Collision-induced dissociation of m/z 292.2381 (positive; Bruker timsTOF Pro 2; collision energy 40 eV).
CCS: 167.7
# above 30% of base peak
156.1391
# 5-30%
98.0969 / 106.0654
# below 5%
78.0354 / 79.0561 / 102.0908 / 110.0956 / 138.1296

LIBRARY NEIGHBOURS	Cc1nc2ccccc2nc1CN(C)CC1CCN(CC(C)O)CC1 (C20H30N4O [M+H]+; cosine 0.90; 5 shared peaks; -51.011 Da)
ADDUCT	[M+H]+
CANDIDATE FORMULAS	C17H29N3O (-0.8 ppm), C10H26FN9 (+4.5 ppm), C15H34NO2P (-6.5 ppm), C16H34ClNO (-7.1 ppm); 5 CHNOPSFCl formulas within 10 ppm
FORMULA	C17H29N3O
PRECURSOR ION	C17H30N3O+
FRAGMENTS	156.1391 C9H18NO+; 106.0654 C7H8N+; 98.0969 C6H12N+
SMILES	CC(O)CN1CCC(CN(C)C(C)c2cccnc2)CC1
NAME	1-[4-({methyl[1-(pyridin-3-yl)ethyl]amino}methyl)piperidin-1-yl]propan-2-ol
